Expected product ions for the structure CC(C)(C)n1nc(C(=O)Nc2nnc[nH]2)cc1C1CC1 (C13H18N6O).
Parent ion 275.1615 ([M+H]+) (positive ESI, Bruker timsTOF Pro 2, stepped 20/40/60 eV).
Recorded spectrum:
over 30%:
219.100 / 135.056
5 to 30%:
191.118 / 77.039
up to 5%:
275.162 / 201.089 / 85.051
Collision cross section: 169.0
